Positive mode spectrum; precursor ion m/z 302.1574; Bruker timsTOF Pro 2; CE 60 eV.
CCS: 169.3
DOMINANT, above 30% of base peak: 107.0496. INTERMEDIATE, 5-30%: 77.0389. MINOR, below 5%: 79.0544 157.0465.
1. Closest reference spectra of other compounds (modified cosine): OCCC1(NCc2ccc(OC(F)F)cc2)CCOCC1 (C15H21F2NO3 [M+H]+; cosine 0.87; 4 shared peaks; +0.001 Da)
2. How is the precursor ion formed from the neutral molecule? [M+H]+
3. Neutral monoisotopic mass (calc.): 301.1489
4. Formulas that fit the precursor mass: C15H21F2NO3 (+3.9 ppm), C13H18F3N5 (-4.3 ppm), C12H26Cl2FN3 (+4.5 ppm); 24 CHNOPSFCl formulas within 10 ppm
5. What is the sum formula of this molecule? C15H21F2NO3
6. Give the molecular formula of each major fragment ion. 157.0465 C8H7F2O+; 107.0496 C7H7O+; 77.0389 C6H5+
7. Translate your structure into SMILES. CN(Cc1ccc(OC(F)F)cc1)C1(CO)CCOCC1
